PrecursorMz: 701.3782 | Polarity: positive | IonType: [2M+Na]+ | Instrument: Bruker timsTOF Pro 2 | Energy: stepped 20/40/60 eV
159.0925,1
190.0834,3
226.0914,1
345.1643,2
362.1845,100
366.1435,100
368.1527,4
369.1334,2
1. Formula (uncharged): C20H25N3O2
2. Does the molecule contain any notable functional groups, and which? urea; benzene ring; pyridine
3. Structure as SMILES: CC(c1ccncc1)N(C)C(=O)NCc1ccccc1OCC1CC1
